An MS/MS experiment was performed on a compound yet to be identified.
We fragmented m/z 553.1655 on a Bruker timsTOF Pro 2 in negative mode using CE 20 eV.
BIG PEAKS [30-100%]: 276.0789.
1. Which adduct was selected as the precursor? [2M-H]-
2. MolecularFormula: C13H12FN3O3
3. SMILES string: O=C(O)CCNC(=O)c1cnn(-c2ccccc2F)c1
